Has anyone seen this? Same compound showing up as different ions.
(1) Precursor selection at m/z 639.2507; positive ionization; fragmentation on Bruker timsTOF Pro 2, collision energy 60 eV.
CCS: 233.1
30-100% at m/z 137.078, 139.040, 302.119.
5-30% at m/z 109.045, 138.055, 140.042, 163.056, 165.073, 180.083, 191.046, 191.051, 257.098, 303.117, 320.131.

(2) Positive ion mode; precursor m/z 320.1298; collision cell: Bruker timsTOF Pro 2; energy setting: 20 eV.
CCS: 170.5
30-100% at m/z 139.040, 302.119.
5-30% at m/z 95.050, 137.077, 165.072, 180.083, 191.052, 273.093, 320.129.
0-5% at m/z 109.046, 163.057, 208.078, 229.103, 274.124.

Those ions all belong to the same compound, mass 319.1217 from 639.2507 as [2M+H]+; 319.1225 from 320.1298 as [M+H]+.
{"formula": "C17H18FNO4", "fragments": "from the [2M+H]+ precursor, 163.056 C10H8FO+; 138.055 C7H8NO2+; 109.045 C7H6F+", "smiles": "Cc1cc(CNC(=O)C(C)Cc2cccc(F)c2)oc1C(=O)O", "name": "5-({2-[(3-fluorophenyl)methyl]propanamido}methyl)-3-methylfuran-2-carboxylic acid"}
